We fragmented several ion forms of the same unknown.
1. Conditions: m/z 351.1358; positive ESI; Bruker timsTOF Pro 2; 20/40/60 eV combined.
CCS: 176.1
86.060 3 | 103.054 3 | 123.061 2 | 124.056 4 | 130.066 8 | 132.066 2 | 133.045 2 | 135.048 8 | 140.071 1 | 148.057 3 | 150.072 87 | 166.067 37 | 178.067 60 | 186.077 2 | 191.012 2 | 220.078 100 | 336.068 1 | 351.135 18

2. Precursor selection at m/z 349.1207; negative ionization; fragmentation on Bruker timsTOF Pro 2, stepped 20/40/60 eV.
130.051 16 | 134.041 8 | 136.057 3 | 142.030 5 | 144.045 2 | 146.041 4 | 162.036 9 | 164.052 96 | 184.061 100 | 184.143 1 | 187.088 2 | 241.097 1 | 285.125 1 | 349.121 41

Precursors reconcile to 350.1285 from 351.1358 as [M+H]+; 350.1280 from 349.1207 as [M-H]-.
FORMULA	C17H19FN2O5
FRAGMENTS	from the [M-H]- precursor, 184.061 C8H10NO4-, 164.052 C9H7FNO-, 162.036 C9H5FNO-, 134.041 C8H5FN-, 130.051 C5H8NO3-
SMILES	O=C(O)C1CN(C(=O)CCN2C(=O)CCc3cc(F)ccc32)CCO1
NAME	4-[3-(6-fluoro-2-oxo-1,2,3,4-tetrahydroquinolin-1-yl)propanoyl]morpholine-2-carboxylic acid
